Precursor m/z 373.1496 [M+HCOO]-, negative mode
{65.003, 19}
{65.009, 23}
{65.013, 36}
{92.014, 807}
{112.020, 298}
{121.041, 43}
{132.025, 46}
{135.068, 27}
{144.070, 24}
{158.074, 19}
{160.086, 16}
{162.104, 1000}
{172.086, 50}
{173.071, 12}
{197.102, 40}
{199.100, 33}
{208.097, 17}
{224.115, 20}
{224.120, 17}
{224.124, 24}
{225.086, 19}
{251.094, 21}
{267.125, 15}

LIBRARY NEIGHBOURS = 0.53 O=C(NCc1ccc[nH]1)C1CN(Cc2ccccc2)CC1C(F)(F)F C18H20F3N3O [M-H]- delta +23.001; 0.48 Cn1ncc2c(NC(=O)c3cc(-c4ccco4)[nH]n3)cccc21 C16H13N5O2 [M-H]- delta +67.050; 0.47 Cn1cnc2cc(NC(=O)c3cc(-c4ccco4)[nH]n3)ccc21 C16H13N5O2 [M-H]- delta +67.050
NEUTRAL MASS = 328.1511
FORMULA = C15H19F3N4O
SMILES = Cc1nc2c(c(N3CC(C(N)=O)C(C(F)(F)F)C3)n1)CCCC2
NAME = (3S,4S)-1-(2-methyl-5,6,7,8-tetrahydroquinazolin-4-yl)-4-(trifluoromethyl)pyrrolidine-3-carboxamide
INSTRUMENT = Bruker timsTOF Pro 2
COLLISION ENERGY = 60 eV
CCS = 185.5
